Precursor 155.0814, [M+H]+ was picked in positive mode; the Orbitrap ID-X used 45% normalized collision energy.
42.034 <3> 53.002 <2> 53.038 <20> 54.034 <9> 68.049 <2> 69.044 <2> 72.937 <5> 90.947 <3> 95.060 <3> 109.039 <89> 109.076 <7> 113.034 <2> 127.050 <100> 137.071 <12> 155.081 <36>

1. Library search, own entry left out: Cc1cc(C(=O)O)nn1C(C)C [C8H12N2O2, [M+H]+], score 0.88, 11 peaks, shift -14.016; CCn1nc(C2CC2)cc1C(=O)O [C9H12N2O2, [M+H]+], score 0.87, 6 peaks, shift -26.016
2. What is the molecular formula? C7H10N2O2
3. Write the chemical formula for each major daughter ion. 137.071 C7H9N2O+; 127.050 C5H7N2O2+; 109.076 C6H9N2+; 109.039 C5H5N2O+; 95.060 C5H7N2+
4. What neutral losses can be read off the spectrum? H2O (water) to 137.071; C2H4 (ethylene) to 127.050; CH2O2 (formic acid (or H2O + CO)) to 109.076
5. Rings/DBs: 4
6. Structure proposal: CCn1nc(C(=O)O)cc1C
7. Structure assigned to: 1-ethyl-5-methyl-1H-pyrazole-3-carboxylic acid
